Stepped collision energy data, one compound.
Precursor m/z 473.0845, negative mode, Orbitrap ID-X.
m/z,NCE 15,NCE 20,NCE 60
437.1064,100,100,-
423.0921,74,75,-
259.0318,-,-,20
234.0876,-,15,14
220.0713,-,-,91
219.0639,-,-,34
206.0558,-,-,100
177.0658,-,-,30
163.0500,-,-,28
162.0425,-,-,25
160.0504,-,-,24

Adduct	[M+Cl]-
Formula	C19H17F3N4O5
Smiles	COc1c(C)cnc2c1c(=O)n(CC(=O)Nc1ccc(OC(F)(F)F)cc1)c(=O)n2C
